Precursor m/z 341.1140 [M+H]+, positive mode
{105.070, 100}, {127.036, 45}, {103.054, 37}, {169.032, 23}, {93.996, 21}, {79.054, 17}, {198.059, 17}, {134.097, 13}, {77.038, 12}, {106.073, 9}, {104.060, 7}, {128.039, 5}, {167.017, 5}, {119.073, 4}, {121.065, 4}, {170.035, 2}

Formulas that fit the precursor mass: C16H18F2N2O2S (+3.0 ppm), C9H19F3N2O8 (-7.7 ppm), C13H14F2N6O3 (-8.3 ppm); 85 CHNOPSFCl formulas within 10 ppm. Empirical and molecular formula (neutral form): C16H18F2N2O2S. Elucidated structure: CNS(=O)(=O)c1cccc(C(C)NCc2ccc(F)c(F)c2)c1. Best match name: 3-(1-{[(3,4-difluorophenyl)methyl]amino}ethyl)-N-methylbenzene-1-sulfonamide. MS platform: Bruker timsTOF Pro 2. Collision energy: 40 eV. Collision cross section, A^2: 181.3.
